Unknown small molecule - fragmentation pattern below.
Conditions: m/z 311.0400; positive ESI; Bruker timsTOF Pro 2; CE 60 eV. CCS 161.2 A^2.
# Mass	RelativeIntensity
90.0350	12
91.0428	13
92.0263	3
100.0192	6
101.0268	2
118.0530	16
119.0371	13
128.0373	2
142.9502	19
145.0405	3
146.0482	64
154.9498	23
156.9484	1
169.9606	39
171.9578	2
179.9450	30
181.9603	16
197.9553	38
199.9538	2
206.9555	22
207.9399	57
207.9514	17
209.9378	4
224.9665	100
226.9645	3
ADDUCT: [M+H]+
PRECURSOR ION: C13H16BrN2O2+
FRAGMENTS: 224.9665 C8H6BrN2O+; 207.9399 C8H3BrNO+; 206.9555 C8H4BrN2+; 146.0482 C8H6N2O+; 118.0530 C7H6N2+
FORMULA: C13H15BrN2O2
NAME: 7-bromo-3-(2-hydroxy-2-methylbutyl)-3,4-dihydroquinazolin-4-one
SMILES: CCC(C)(O)Cn1cnc2cc(Br)ccc2c1=O
